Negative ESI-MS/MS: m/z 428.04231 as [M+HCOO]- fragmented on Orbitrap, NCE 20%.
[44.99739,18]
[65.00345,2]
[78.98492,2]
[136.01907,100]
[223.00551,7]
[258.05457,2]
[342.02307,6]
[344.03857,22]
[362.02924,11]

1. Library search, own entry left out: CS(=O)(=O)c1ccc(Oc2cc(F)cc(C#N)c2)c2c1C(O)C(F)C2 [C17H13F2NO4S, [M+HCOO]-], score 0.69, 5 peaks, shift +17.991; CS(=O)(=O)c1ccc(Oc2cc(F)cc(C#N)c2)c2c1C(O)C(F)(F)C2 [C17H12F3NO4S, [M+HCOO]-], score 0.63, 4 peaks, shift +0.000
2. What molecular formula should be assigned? C17H12F3NO4S
3. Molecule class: Ethers
4. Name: Belzutifan
5. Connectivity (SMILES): O=S(C)(=O)c1ccc(Oc2cc(F)cc(C#N)c2)c2c1C(O)C(F)C2F
